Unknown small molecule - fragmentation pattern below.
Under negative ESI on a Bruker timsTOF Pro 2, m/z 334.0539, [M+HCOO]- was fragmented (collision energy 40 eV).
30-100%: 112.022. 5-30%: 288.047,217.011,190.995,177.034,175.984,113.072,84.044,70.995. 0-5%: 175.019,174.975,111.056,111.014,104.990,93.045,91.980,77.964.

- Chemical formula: C10H15N3O3S2
- Substructures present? amide, sulfonamide, thiazole
- Identify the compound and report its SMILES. C(C)(=O)NC1CN(S(=O)(=O)c2sc(C)nc2C)C1
